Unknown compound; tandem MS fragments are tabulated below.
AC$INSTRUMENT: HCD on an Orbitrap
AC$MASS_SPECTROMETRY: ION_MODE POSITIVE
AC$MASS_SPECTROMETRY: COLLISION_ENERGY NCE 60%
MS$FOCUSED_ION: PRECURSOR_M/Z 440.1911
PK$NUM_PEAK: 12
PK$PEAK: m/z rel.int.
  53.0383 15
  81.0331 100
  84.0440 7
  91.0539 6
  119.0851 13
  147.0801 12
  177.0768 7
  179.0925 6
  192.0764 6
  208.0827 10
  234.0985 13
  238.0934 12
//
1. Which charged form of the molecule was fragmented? [M+H]+
2. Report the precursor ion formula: C22H26N5O5+
3. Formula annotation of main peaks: 238.0934 C9H12N5O3+, 234.0985 C10H12N5O2+, 208.0827 C8H10N5O2+, 177.0768 C8H9N4O+, 147.0801 C10H11O+, 119.0851 C9H11+, 81.0331 C5H5O+, 53.0383 C4H5+
4. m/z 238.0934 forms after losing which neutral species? C13H14O2
5. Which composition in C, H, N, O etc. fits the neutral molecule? C22H25N5O5
6. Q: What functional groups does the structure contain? alcohol, aniline nitrogen, benzene ring, furan, imidazole, pyrimidine
7. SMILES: Cc1ccccc1OCC(O)Cn1c(NCc2ccco2)nc2c1c(=O)n(C)c(=O)n2C
